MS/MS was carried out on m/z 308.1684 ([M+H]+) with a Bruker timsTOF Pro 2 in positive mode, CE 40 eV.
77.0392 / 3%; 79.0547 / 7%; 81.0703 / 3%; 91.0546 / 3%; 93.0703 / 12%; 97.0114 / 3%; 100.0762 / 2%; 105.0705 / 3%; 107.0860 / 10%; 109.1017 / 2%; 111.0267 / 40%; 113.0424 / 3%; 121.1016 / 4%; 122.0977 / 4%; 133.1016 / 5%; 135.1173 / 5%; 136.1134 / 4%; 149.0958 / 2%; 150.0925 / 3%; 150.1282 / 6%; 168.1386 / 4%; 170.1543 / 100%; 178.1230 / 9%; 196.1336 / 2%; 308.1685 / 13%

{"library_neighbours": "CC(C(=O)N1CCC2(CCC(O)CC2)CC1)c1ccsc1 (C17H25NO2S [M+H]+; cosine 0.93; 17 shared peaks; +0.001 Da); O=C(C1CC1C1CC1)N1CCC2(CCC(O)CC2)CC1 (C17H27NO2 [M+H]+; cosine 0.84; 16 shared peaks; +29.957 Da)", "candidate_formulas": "C17H25NO2S (+1.7 ppm), C14H26FNO3S (-2.0 ppm), C12H20F3N5O (-2.8 ppm), C12H26ClN5S (+4.5 ppm), C14H27Cl2N3 (+9.5 ppm); 17 CHNOPSFCl formulas within 10 ppm", "formula": "C17H25NO2S", "fragments": "178.1230 C11H16NO+; 170.1543 C10H20NO+; 150.1282 C10H16N+; 135.1173 C10H15+; 111.0267 C6H7S+; 107.0860 C8H11+; 93.0703 C7H9+; 79.0547 C6H7+", "rdbe": "6", "smiles": "Cc1sccc1CC(=O)N1CCC2(CCC(O)CC2)CC1"}
